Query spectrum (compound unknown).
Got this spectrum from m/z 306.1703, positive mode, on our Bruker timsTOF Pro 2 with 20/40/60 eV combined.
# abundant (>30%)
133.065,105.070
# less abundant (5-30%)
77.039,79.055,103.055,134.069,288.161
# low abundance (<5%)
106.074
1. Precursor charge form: [M+H]+
2. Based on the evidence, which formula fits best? C17H23NO4
3. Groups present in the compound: carboxylic acid; amide; benzene ring
4. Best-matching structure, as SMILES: Cc1ccc(C)c(C(=O)NCC(C(=O)O)C2CCOCC2)c1
